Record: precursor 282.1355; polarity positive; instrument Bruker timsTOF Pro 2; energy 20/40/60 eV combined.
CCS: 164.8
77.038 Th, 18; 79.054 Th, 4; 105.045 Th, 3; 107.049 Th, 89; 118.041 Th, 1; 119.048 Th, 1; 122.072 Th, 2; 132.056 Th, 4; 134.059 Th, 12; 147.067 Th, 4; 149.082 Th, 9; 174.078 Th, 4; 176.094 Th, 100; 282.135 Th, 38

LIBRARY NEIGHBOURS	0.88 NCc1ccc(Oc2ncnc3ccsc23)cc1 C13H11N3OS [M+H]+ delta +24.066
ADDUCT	[M+H]+
FORMULA	C15H15N5O
FRAGMENTS	176.094 C8H10N5+; 174.078 C8H8N5+; 147.067 C7H7N4+; 134.059 C8H8NO+; 132.056 C7H6N3+; 107.049 C7H7O+; 79.054 C6H7+; 77.038 C6H5+
SMILES	c12ccc(N)nc1ncnc2N(C)Cc1ccc(O)cc1
